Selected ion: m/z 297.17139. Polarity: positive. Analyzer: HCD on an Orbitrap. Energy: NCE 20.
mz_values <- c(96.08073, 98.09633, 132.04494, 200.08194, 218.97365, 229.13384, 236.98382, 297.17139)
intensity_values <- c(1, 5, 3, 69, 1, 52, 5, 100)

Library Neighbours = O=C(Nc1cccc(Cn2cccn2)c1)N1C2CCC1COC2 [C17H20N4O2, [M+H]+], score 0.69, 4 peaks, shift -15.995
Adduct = [M+H]+
Neutral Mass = 296.1637
Formula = C17H20N4O
Precursor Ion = C17H21N4O+
Fragments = 229.13384 C14H17N2O+, 200.08194 C11H10N3O+, 132.04494 C8H6NO+, 98.09633 C6H12N+
Smiles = O=C(Nc1cccc(Cn2ccnc2)c1)N1C2CCC1CC2
